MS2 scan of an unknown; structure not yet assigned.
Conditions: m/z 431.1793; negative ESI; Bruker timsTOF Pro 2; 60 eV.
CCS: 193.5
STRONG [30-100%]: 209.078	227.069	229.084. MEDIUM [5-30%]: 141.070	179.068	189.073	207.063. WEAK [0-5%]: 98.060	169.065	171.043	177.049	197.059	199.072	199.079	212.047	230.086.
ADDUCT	[M+HCOO]-
NEUTRAL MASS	386.1817
PRECURSOR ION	C20H26F3N2O5-
FRAGMENTS	229.084 C12H12F3O-; 227.069 C12H10F3O-; 209.078 C12H11F2O-; 207.063 C12H9F2O-; 189.073 C12H10FO-; 171.043 C9H6F3-; 169.065 C12H9O-; 141.070 C11H9-
FORMULA	C19H25F3N2O3
GROUPS	alcohol; urea; benzene ring; piperidine; trifluoromethyl
SMILES	O=C(NCC1(c2cccc(C(F)(F)F)c2)CCOCC1)N1CCCC(O)C1
